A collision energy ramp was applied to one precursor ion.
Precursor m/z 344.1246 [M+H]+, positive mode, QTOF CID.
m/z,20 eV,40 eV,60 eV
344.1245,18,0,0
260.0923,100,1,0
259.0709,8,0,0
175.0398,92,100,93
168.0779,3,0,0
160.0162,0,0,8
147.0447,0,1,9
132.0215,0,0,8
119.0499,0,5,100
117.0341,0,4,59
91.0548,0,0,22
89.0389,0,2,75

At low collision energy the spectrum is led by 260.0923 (C14H14NO4+); at high energy, 119.0499 (C8H7O+) takes over.
1. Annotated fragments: 260.0923 C14H14NO4+, 175.0398 C10H7O3+, 119.0499 C8H7O+, 117.0341 C8H5O+, 91.0548 C7H7+, 89.0389 C7H5+
2. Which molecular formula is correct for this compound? C17H17N3O5
3. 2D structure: c1ccc(OC)c2oc(C(=O)N3CCOCC3c3nnc(C)o3)cc12
